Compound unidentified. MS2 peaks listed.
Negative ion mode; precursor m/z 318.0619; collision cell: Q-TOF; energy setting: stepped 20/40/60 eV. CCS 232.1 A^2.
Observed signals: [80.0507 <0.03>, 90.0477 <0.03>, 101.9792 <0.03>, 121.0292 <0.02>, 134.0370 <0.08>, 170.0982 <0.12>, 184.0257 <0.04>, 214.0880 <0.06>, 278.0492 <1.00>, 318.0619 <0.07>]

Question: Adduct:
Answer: [M-H]-
Question: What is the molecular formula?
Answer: C13H15F2NO4S
Question: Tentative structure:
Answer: CC1(NS(=O)(=O)Cc2ccc(C(=O)O)cc2)CC(F)(F)C1
Question: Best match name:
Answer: 4-{[(3,3-difluoro-1-methylcyclobutyl)sulfamoyl]methyl}benzoic acid
